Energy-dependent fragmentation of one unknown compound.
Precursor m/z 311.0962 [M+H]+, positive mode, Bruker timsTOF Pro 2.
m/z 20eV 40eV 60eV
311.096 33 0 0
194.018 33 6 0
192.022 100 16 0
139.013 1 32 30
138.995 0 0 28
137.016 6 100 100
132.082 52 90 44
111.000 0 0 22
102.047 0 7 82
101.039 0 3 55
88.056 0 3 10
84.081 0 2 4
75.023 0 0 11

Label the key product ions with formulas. 192.022 C10H7ClNO+; 132.082 C6H11FNO+; 111.000 C6H4Cl+; 75.023 C6H3+
Composition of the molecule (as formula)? C15H16ClFN2O2
Annotation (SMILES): OCC1CC(F)CN1Cc1ncc(-c2cccc(Cl)c2)o1
